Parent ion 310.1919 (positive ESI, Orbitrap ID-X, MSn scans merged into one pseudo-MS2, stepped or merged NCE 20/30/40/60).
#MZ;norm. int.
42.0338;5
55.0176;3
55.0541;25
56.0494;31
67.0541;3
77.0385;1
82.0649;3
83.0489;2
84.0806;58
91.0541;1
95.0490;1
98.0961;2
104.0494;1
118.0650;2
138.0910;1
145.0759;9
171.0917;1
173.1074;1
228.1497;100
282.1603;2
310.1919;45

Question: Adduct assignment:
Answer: [M+H]+
Question: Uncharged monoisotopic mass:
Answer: 309.1841
Question: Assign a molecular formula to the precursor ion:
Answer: C19H24N3O+
Question: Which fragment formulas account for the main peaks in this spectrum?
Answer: 228.1497 C14H18N3+, 145.0759 C9H9N2+, 84.0806 C5H10N+, 56.0494 C3H6N+, 55.0541 C4H7+
Question: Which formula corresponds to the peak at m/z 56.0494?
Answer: C3H6N+
Question: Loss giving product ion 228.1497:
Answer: C5H6O
Question: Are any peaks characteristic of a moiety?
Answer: 84.0806 = tetrahydropyridinium (piperidine type)
Question: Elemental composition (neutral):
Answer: C19H23N3O
Question: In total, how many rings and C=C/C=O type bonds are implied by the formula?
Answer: 10
Question: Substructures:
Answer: amide, benzene ring, piperidine, pyrazole
Question: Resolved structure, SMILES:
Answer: O=C(C1CCC1)N1CCC(c2cnn(-c3ccccc3)c2)CC1
Question: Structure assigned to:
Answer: 1-CYCLOBUTANECARBONYL-4-(1-PHENYL-1H-PYRAZOL-4-YL)PIPERIDINE
